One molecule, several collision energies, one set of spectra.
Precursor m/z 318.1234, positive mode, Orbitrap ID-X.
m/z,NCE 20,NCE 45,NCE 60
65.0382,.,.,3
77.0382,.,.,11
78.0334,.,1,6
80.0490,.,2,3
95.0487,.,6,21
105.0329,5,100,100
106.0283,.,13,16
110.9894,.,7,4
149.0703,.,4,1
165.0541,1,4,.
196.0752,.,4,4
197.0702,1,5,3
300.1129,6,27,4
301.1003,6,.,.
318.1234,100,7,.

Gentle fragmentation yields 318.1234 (C19H16N3O2+) as the main ion, while stronger fragmentation makes 105.0329 (C7H5O+) the main ion.
Adduct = [M+H]+
Fragments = 300.1129 C19H14N3O+, 106.0283 C6H4NO+, 105.0329 C7H5O+, 77.0382 C6H5+
Formula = C19H15N3O2
Smiles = O=C(Nc1ccc(NC(=O)c2cccnc2)cc1)c1ccccc1
Name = N-[4-(benzoylamino)phenyl]nicotinamide
